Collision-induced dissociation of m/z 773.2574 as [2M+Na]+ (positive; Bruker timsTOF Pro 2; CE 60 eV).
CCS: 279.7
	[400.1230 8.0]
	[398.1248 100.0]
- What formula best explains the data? C19H22ClN3O3
